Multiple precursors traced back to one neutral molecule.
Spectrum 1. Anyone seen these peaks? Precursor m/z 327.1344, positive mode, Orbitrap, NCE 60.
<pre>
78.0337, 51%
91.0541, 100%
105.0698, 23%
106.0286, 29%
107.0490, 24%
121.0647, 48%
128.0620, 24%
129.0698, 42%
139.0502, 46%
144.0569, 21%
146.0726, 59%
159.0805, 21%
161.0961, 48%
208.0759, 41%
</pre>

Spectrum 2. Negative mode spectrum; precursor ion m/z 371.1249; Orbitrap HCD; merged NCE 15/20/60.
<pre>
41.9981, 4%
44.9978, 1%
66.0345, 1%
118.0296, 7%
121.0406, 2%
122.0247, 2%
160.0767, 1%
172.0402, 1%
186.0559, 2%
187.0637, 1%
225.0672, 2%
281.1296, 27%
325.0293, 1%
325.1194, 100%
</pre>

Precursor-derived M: 326.1271 from 327.1344 as [M+H]+, 326.1267 from 371.1249 as [M+HCOO]-.
Q: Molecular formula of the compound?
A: C18H18N2O4
Q: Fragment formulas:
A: from the [M+HCOO]- precursor, 325.1194 C18H17N2O4-, 281.1296 C17H17N2O2-, 118.0296 C7H4NO-, 41.9981 CNO-
Q: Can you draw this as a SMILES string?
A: COc1ccc(C(NC(=O)c2cc(C(=O)O)ccn2)C2CC2)cc1
